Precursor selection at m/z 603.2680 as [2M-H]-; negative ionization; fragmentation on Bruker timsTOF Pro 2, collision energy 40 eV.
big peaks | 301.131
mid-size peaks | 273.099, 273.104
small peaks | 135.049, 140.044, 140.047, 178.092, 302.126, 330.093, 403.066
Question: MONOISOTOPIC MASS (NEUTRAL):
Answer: 302.1379
Question: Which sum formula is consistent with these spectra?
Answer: C15H18N4O3
Question: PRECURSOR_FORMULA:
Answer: C30H35N8O6-
Question: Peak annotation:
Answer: 301.131 C15H17N4O3-, 273.099 C13H13N4O3-
Question: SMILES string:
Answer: CCn1nncc1C(=O)N1CCOC(c2cccc(O)c2)C1
